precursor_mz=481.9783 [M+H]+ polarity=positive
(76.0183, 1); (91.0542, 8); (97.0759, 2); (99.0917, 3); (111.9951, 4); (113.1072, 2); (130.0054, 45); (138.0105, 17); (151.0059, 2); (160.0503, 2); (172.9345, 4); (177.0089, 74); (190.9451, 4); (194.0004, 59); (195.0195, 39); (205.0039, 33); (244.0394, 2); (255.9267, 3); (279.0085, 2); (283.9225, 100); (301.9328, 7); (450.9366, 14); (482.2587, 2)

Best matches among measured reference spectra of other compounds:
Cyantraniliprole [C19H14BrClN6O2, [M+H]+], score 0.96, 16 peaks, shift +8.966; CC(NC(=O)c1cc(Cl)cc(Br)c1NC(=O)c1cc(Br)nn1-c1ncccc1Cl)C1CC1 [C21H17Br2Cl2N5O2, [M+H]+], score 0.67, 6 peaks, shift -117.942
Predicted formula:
C18H14BrCl2N5O2
Fragment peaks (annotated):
450.9366 C17H10BrCl2N4O2+; 283.9225 C9H4BrClN3O+; 194.0004 C9H5ClNO2+; 177.0089 C8H4ClN3+; 138.0105 C7H5ClN+
What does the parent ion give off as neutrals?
CH5N (methylamine) to 450.9366
What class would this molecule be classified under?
Organoheterocyclic compounds > Pyridines and derivatives > Pyrazolylpyridines
Library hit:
Chlorantraniliprole
Candidate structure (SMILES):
CNC(=O)c1cc(Cl)cc(C)c1NC(=O)c1cc(Br)nn1-c1ncccc1Cl
MS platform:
Orbitrap ID-X
Energy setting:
NCE 15/20/60 merged
